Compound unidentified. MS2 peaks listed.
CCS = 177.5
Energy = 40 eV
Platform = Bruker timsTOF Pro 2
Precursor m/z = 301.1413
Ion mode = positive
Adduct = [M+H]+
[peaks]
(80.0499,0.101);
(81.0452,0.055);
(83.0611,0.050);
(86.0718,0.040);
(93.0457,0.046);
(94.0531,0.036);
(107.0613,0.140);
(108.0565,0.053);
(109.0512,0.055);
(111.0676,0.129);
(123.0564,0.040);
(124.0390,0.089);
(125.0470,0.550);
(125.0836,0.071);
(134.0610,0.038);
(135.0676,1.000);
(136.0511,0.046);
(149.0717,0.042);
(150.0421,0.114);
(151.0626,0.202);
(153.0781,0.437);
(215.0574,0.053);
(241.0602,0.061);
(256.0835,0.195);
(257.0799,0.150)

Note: [M+H]+ assumed; M = 301.1413 - 1.0073 = 300.1340 Da.
Elemental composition C14H16N6O2 (+1.8 ppm, RDBE 10), picked from 37 formulas within 10 ppm.
Top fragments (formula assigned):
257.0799 C11H9N6O2+, loss of C3H8
256.0835 C12H10N5O2+, loss of dimethylamine or ethylamine (C2H7N)
241.0602 C11H7N5O2+, loss of C3H10N
150.0421 C5H4N5O+, loss of C9H13NO
125.0836 C5H9N4+, loss of C9H8N2O2
111.0676 C4H7N4+, loss of C10H10N2O2
109.0512 C4H5N4+, loss of C10H12N2O2
Parts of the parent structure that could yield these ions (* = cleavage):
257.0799 *Nc1n[nH]c(N)c1-c1nc(-c2ccc(O*)cc2)no1
256.0835 *c1n[nH]c(N)c1-c1nc(-c2ccc(OC)cc2)no1
241.0602 *Oc1ccc(-c2noc(-c3c(*)n[nH]c3N)n2)cc1
150.0421 *c1noc(-c2c(*)n[nH]c2N)n1
Structure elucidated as CCNc1n[nH]c(N)c1-c1nc(-c2ccc(OC)cc2)no1; its formula is C14H16N6O2.
